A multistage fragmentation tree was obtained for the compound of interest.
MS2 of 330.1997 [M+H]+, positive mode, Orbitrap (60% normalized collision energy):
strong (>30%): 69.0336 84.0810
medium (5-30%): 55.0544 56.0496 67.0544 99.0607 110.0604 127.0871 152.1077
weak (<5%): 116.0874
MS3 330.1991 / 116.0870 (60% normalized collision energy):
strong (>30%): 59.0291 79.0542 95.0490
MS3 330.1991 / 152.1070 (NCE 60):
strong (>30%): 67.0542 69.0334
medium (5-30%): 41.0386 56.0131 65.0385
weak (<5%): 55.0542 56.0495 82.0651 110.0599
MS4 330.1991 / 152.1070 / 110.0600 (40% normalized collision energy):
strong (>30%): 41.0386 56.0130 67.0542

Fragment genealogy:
C16H26F2N3O2+, minus C10H15FN2O2 gives C6H11FN+
C16H26F2N3O2+, minus C7H12F2N2O gives C9H14NO+, minus C3H6 gives C6H8NO+
- Give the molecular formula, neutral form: C16H25F2N3O2
- 2D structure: O=C(NC1CCN(C(=O)C2CC2)CC1)NC1CCC(F)(F)CC1
